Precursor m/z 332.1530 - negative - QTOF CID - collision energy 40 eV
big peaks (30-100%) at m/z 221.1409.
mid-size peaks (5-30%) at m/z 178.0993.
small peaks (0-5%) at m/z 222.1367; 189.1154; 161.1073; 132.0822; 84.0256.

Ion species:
[M-H]-
Formula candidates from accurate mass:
C16H20FN5O2 (+0.5 ppm), C13H24ClF4N3 (+2.4 ppm), C10H22F3N5O4 (-6.3 ppm), C12H26ClF2N3O3 (-8.4 ppm); 34 CHNOPSFCl formulas within 10 ppm
Elemental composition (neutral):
C16H20FN5O2
Give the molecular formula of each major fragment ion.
221.1409 C11H17N4O-
Deduced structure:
C1(C2CN(C(=O)c3cc(F)c[nH]3)CC2c2nc(COC)n[nH]2)CC1
